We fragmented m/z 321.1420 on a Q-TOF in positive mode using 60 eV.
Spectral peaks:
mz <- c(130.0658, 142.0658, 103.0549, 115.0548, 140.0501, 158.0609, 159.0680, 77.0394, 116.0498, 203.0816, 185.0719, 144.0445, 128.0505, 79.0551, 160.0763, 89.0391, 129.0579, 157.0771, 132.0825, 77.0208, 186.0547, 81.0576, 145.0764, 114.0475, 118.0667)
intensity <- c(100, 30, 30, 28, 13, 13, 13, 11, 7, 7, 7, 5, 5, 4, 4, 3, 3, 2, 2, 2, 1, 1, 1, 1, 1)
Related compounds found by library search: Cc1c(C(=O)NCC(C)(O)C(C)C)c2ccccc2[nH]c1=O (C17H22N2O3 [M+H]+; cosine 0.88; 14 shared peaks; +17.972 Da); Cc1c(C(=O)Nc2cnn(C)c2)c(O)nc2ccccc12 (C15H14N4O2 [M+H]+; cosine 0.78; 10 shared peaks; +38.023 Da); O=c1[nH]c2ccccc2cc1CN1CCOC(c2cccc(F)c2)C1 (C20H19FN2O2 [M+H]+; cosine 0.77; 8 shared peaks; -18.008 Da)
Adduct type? [M+H]+
Neutral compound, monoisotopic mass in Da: 320.1336
Formula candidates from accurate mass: C15H23F2O3P (-1.8 ppm), C17H18F2N2O2 (+3.4 ppm), C13H24ClF3O3 (-5.9 ppm); 46 CHNOPSFCl formulas within 10 ppm
Elemental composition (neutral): C17H18F2N2O2
Tentative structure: Cc1c(C(=O)NCC2C(C)(C)C2(F)F)c2ccccc2[nH]c1=O
